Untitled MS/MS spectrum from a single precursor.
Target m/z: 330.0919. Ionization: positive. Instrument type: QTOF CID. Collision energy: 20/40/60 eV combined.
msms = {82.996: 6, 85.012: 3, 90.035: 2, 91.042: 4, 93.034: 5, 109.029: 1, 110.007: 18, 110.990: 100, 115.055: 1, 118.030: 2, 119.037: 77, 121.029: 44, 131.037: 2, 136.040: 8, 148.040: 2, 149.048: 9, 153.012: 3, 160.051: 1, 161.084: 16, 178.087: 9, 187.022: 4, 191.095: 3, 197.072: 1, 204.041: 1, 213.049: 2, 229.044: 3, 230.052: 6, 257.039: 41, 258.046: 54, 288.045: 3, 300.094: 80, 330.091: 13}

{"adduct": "[M+H]+", "precursor_ion": "C16H16N3O3S+", "neutral_losses": "C3H6 (propene) to 288.045", "formula": "C16H15N3O3S", "rdbe": "11", "groups": "amide, benzene ring, thiophene", "smiles": "CC(C)Oc1ccc(-c2nonc2NC(=O)c2cccs2)cc1", "name": "N-{4-[4-(propan-2-yloxy)phenyl]-1,2,5-oxadiazol-3-yl}thiophene-2-carboxamide"}
